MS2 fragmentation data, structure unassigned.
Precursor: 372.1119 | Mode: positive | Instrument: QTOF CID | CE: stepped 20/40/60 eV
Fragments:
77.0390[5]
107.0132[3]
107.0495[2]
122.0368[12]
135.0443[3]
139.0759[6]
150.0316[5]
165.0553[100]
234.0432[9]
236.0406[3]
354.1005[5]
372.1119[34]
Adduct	[M+H]+
Neutral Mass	371.1037
Precursor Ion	C19H19ClN3O3+
Fragments	234.0432 C11H9ClN3O+, 165.0553 C9H9O3+, 139.0759 C8H11O2+
Formula	C19H18ClN3O3
Rdbe	12
Smiles	COc1ccc(C(=O)Nc2nn(-c3ccccc3Cl)cc2C)c(OC)c1
